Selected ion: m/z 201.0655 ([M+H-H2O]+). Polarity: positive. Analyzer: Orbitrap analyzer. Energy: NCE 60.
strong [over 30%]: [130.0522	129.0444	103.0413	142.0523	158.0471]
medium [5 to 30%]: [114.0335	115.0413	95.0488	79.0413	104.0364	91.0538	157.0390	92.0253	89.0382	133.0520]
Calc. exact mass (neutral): 218.0691
Ion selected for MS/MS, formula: C11H9N2O2+
List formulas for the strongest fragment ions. 158.0471 C9H6N2O+; 157.0390 C9H5N2O+; 142.0523 C9H6N2+; 130.0522 C8H6N2+; 129.0444 C8H5N2+; 95.0488 C6H7O+; 92.0253 C6H4O+; 91.0538 C7H7+
Interpret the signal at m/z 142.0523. C9H6N2+
Formula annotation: C11H10N2O3
In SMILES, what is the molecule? c1cc(C(=O)O)nn1-c1ccc(OC)cc1
